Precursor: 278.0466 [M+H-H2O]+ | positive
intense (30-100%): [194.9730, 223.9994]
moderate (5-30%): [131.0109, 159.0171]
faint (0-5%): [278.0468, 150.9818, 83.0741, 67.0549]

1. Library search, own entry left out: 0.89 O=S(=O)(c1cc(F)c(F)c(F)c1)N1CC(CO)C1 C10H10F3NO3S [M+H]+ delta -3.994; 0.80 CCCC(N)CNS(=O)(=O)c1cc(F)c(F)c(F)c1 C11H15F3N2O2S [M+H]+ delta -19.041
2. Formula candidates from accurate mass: C7H16Cl2FN3O4 (-1.0 ppm), C14H6FN5O2 (-2.3 ppm), C11H12F3NO3S (+3.0 ppm), C14H11F2NO2S (+6.9 ppm), C10H10N5O4P (+9.7 ppm); 49 CHNOPSFCl formulas within 10 ppm
3. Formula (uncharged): C11H12F3NO3S
4. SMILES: O=S(=O)(NCC(O)C1CC1)c1cc(F)c(F)c(F)c1
5. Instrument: Bruker timsTOF Pro 2
6. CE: 20 eV
7. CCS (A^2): 151.9
